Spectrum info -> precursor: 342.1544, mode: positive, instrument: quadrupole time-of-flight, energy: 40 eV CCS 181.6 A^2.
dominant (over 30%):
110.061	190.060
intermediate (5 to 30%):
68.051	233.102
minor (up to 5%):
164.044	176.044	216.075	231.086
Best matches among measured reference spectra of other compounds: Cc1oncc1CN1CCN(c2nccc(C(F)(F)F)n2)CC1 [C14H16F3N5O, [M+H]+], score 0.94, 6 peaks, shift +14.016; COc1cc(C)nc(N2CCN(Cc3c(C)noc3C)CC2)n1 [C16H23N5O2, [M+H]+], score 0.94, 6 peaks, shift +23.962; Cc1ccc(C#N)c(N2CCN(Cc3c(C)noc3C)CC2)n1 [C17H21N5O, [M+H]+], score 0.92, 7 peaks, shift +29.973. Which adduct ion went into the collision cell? [M+H]+. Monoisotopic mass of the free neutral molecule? 341.1463. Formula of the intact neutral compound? C15H18F3N5O. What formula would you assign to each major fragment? 233.102 C9H12F3N4+, 231.086 C9H10F3N4+, 190.060 C7H7F3N3+, 110.061 C6H8NO+, 68.051 C4H6N+. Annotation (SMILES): Cc1noc(C)c1CN1CCN(c2nccc(C(F)(F)F)n2)CC1.
